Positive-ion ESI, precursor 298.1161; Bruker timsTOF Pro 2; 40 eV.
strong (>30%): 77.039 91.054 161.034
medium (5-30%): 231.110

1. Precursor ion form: [M+H-NH3]+
2. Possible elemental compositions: C14H17F3N4O (-0.2 ppm), C19H22O2S (+4.2 ppm), C10H19N8O2P (-4.7 ppm); 41 CHNOPSFCl formulas within 10 ppm
3. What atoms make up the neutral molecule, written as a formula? C14H17F3N4O
4. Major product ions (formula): 161.034 C6H4F3N2+; 91.054 C7H7+; 77.039 C6H5+
5. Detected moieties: amide, primary amine, pyrimidine, trifluoromethyl
6. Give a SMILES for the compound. Cc1cc(C(F)(F)F)nc(C(=O)NC2CC(N)C23CCC3)n1
